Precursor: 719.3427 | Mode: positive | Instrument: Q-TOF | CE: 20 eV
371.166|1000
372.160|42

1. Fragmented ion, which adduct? [2M+Na]+
2. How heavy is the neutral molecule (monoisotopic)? 348.1773
3. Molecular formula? C15H23F3N4O2
